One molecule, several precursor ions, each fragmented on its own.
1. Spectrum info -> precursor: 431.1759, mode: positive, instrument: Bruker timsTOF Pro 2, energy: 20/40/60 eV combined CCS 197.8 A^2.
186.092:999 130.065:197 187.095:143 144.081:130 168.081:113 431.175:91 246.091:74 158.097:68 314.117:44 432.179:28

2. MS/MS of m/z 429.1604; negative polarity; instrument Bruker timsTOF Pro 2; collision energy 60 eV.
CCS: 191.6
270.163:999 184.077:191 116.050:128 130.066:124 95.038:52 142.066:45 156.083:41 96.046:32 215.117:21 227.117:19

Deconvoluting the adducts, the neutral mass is 430.1686 from 431.1759 as [M+H]+; 430.1677 from 429.1604 as [M-H]-.
1. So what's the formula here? C21H26N4O4S
2. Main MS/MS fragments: from the [M+H]+ precursor, 246.091 C9H16N3O3S+, 186.092 C12H12NO+, 168.081 C12H10N+, 144.081 C10H10N+, 130.065 C9H8N+
3. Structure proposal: Cc1noc(C)c1S(=O)(=O)N1CCN(C(=O)CCCc2c[nH]c3ccccc23)CC1
